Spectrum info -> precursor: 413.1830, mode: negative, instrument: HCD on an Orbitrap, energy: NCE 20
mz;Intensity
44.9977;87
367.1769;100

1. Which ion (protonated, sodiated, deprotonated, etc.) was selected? [M+HCOO]-
2. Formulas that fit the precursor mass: C20H24N4O3 (-0.1 ppm), C17H33FO3S2 (-2.0 ppm), C17H30F2O4S (+4.1 ppm), C17H31ClF2N2S (-4.5 ppm); 29 CHNOPSFCl formulas within 5 ppm
3. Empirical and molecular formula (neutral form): C20H24N4O3
4. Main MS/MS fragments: 367.1769 C20H23N4O3-
5. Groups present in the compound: amide; lactam; benzene ring; imidazole
6. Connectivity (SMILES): CCn1ccnc1C1OCCCC1NC(=O)c1ccc2c(c1)CCC(=O)N2
